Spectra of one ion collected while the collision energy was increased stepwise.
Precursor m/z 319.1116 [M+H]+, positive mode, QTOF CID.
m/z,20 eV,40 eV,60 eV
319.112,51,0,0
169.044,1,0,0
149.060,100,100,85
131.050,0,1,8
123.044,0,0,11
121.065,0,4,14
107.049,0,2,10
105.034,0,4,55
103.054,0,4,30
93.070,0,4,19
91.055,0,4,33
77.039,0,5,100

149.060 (C9H9O2+) dominates at low energy and 77.039 (C6H5+) at high energy.
Formula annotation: C16H18N2O3S
Please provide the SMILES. c1cc(CN2CCOC(c3nccs3)C2)c2c(c1)OCCO2
Compound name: 4-[(2,3-dihydro-1,4-benzodioxin-5-yl)methyl]-2-(1,3-thiazol-2-yl)morpholine
